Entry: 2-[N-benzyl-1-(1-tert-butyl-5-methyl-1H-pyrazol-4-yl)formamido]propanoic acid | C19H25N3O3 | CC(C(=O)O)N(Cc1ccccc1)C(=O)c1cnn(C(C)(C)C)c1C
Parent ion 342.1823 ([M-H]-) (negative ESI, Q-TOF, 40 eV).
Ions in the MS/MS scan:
81.0456 76 C4H5N2-
91.0553 40 C7H7-
108.0317 39 C5H4N2O-
109.0407 23 C5H5N2O-
137.1086 86 C8H13N2-
138.0923 16 C8H12NO-
150.0670 100 C7H8N3O-
154.0648 14
178.0875 12 C10H12NO2-
196.0651 47 C12H8N2O-
201.1046 24 C12H13N2O-
225.1027 80 C14H13N2O-
226.0983 73 C13H12N3O-
242.1294 77 C14H16N3O-
270.1606 16 C16H20N3O-
298.1884 15
